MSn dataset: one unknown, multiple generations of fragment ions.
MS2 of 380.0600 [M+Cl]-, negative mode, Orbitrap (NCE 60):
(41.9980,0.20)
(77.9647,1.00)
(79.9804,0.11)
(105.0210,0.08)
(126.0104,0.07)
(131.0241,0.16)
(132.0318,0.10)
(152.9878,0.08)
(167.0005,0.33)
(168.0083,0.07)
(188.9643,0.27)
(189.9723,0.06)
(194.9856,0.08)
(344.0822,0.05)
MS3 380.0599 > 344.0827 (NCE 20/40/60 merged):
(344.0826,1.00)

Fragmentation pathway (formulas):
C14H20Cl2N3O3S- -(ClH)-> C14H19ClN3O3S-
formula	C14H20ClN3O3S
smiles	CC1CCCC(C)N1NC(=O)c1ccc(Cl)c(S(N)(=O)=O)c1
name	clopamide
